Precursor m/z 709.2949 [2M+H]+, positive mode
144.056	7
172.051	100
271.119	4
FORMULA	C17H18N6O3
FRAGMENTS	271.119 C14H15N4O2+; 172.051 C9H6N3O+; 144.056 C8H6N3+
SMILES	Cc1noc(C2C(C)OCCN2C(=O)c2cccc(-c3ncn[nH]3)c2)n1
INSTRUMENT	Bruker timsTOF Pro 2
COLLISION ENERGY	60 eV
CCS	259.5
